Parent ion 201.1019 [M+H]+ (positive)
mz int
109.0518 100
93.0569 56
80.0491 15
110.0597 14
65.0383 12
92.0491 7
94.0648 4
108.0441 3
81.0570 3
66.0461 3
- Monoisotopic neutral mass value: 200.0950
- Predicted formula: C12H12N2O
- Write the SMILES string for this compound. c1ccc(NCc2ccccn2)c(O)c1
- MS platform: Orbitrap ID-X
- Collision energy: NCE 60%
